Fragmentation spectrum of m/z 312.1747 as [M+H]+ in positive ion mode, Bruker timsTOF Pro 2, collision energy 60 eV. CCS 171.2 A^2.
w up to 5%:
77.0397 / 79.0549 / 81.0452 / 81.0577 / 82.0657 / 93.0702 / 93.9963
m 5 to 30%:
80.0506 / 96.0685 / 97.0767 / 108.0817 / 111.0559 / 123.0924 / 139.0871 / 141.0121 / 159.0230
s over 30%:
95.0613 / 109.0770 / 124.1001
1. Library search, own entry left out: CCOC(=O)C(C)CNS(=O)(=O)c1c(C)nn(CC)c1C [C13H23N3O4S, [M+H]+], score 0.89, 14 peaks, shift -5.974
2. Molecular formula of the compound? C15H25N3O2S
3. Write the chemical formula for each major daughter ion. 141.0121 C5H5N2OS+; 124.1001 C7H12N2+; 109.0770 C6H9N2+; 108.0817 C7H10N+; 97.0767 C5H9N2+; 96.0685 C5H8N2+; 95.0613 C5H7N2+; 80.0506 C5H6N+
4. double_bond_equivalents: 5
5. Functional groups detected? sulfonamide; pyrazole
6. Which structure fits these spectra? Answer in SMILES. CCn1nc(C)c(S(=O)(=O)N(C)C(C2CC2)C2CC2)c1C
